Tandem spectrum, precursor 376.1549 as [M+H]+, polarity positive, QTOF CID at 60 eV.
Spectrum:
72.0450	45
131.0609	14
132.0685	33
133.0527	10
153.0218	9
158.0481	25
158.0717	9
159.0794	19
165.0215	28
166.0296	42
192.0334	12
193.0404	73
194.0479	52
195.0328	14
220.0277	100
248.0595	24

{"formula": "C18H22ClN5O2", "smiles": "CN(C)C(=O)N1CCC(C(=O)Nc2ccc(-n3ccnc3)c(Cl)c2)CC1"}
